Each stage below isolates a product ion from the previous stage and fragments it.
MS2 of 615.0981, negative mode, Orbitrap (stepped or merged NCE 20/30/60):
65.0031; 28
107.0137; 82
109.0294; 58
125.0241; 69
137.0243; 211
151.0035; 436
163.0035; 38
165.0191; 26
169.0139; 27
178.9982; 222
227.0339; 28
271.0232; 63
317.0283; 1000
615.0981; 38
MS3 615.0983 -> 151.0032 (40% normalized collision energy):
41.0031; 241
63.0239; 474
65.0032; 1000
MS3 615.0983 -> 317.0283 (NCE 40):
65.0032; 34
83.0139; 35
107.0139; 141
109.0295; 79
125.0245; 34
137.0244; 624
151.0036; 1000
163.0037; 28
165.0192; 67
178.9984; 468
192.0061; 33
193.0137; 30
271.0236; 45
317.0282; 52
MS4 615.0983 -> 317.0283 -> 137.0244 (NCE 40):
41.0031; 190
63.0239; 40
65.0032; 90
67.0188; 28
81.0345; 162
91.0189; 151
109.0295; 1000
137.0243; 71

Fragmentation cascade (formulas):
C28H23O16- -(C21H20O12)-> C7H3O4-
C28H23O16- -(C13H14O8)-> C15H9O8- -(C8H4O5)-> C7H5O3-
Selected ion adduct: [M-H]-
Composition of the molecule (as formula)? C28H24O16
Classification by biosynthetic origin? Shikimates and Phenylpropanoids > Flavonoids > Flavonols
Elucidated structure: CC1OC(Oc2c(-c3cc(O)c(O)c(O)c3)oc3cc(O)cc(O)c3c2=O)C(OC(=O)c2cc(O)c(O)c(O)c2)C(O)C1O
Which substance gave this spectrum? Gallomyricitrin
